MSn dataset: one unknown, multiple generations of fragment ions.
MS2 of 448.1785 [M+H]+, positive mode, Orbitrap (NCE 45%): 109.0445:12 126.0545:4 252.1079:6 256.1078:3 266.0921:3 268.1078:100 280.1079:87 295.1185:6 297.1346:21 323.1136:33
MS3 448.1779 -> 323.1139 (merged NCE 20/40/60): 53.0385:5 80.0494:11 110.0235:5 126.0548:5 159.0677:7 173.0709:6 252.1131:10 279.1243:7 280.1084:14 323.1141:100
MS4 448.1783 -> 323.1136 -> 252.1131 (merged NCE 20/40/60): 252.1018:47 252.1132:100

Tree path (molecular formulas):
C24H23FN5O3+ -(C7H8FN)-> C17H15N4O3+ -(C2HNO2)-> C15H14N3O+
Q: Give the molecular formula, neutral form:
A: C24H22FN5O3
Q: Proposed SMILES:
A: COc1ccc(-c2cc3nc4c(c(=O)n3[nH]2)CN(C(=O)NCc2cccc(F)c2)CC4)cc1
